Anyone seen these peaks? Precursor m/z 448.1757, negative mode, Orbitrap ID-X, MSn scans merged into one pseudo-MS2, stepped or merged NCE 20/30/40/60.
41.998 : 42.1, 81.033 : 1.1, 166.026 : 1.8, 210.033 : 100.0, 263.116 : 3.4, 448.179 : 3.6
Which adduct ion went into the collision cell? [M-H]-
Formula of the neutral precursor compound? C21H28ClN5O4
Q: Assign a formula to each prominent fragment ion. 263.116 C12H15N4O3-; 210.033 C10H9ClNO2-; 41.998 CNO-
Structure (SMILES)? CC1CN(C(=O)Cn2cc(NC(=O)NCC(C)(O)c3cccc(Cl)c3)cn2)CC(C)O1
